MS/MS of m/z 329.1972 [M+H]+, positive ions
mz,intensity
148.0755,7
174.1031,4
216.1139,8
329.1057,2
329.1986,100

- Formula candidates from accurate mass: C18H24N4O2 (0.0 ppm), C14H29FO7 (+0.6 ppm), C17H28O6 (+4.1 ppm), C11H21FN10O (+4.7 ppm); 16 CHNOPSFCl formulas within 5 ppm
- Neutral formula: C18H24N4O2
- Give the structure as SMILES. O=C(NCCCc1ccccc1)Nc1cnn(C2CCOCC2)c1
- Which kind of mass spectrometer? Orbitrap ID-X
- CE: NCE 20
